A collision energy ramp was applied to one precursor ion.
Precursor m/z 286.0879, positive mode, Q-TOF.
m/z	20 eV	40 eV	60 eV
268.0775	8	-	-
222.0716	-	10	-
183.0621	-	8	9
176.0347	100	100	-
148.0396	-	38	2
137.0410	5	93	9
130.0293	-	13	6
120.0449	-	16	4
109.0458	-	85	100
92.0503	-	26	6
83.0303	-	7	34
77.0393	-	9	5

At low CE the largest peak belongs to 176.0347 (C9H6NO3+); by high CE, 109.0458 (C7H6F+) is largest.
Q: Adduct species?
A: [M+H-CH3OH]+
Q: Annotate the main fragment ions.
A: 222.0716 C15H9FN+; 176.0347 C9H6NO3+; 148.0396 C8H6NO2+; 137.0410 C8H6FO+; 130.0293 C8H4NO+; 120.0449 C7H6NO+; 109.0458 C7H6F+
Q: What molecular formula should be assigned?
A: C17H16FNO4
Q: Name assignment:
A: 3-(5-fluoro-2-methylbenzamido)-5-(methoxymethyl)benzoic acid
Q: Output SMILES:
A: c1c(COC)cc(NC(=O)c2cc(F)ccc2C)cc1C(=O)O
